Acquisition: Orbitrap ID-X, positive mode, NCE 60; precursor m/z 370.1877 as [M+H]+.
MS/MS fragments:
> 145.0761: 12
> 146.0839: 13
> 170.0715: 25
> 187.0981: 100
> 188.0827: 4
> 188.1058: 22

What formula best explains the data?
C19H23N5O3
Main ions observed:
187.0981 C10H11N4+, 170.0715 C10H8N3+
Chemical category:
Organoheterocyclic compounds > Diazanaphthalenes > Benzodiazines
Structure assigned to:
trimetrexate
Which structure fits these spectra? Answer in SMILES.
COc1cc(NCc2ccc3nc(N)nc(N)c3c2C)cc(OC)c1OC
